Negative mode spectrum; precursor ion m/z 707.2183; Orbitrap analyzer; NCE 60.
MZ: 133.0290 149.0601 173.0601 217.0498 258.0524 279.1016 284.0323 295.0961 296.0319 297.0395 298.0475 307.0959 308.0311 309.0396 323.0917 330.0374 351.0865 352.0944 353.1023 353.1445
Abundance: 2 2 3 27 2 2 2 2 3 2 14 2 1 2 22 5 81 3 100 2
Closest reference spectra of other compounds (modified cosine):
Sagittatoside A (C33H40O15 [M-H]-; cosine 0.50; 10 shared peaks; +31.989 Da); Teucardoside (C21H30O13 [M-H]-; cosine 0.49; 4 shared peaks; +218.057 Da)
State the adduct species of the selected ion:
[M+HCOO]-
What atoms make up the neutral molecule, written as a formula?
C32H38O15
MS2 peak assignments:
353.1023 C20H17O6-; 351.0865 C20H15O6-; 323.0917 C19H15O5-
Assign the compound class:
Flavonoids
Biosynthetic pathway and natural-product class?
Shikimates and Phenylpropanoids > Flavonoids > Flavonols
What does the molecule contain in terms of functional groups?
phenol, alcohol, glycoside, benzene ring, prenyl
Name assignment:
Epimedoside A
Structure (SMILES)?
CC(C)=CCc1c(OC2OC(CO)C(O)C(O)C2O)cc(O)c2c(=O)c(OC3OC(C)C(O)C(O)C3O)c(-c3ccc(O)cc3)oc12
What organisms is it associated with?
Epimedium diphyllum, Vancouveria hexandra, among others
